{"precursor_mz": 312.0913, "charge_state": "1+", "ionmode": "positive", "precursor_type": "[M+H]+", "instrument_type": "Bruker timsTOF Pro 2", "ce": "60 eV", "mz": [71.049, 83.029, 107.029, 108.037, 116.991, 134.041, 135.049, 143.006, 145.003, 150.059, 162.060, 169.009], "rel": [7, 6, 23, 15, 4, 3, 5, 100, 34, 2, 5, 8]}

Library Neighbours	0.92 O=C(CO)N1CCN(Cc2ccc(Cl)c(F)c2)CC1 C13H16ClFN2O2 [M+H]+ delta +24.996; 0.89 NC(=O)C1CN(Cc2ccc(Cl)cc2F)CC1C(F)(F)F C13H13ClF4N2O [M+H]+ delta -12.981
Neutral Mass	311.0837
Candidate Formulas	C14H15ClFN3O2 (+1.1 ppm), C13H15FN3O3P (+1.7 ppm), C12H14FN5O2S (-3.9 ppm), C10H8F3N9 (-4.7 ppm), C7H17F4N5S2 (-6.8 ppm); 52 CHNOPSFCl formulas within 10 ppm
Formula	C14H15ClFN3O2
Smiles	NCC1CCOC1c1nc(Cc2c(F)cccc2Cl)no1
